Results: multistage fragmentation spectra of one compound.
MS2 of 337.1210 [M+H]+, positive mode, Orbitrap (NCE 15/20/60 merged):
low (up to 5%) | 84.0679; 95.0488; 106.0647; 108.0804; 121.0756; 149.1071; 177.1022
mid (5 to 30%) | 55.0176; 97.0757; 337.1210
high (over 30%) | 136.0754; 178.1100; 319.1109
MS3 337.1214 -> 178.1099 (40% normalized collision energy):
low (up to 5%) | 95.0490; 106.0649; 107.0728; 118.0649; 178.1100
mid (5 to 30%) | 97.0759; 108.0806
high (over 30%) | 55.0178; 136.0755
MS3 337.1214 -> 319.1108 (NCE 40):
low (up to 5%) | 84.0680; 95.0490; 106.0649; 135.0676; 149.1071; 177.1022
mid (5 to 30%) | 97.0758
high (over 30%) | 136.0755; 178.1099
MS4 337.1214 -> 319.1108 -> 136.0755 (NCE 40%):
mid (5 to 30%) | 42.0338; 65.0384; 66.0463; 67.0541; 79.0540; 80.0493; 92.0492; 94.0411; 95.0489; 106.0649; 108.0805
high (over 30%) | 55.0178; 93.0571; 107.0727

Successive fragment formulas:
C16H21N2O4S+ -(C6H7O3S)-> C10H14N2O+
C16H21N2O4S+ -(H2O)-> C16H19N2O3S+ -(C8H9NO2S)-> C8H10NO+
Give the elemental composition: C16H20N2O4S. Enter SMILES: O=S(=O)(c1ccccc1)N1CCN(CC(O)c2ccco2)CC1.
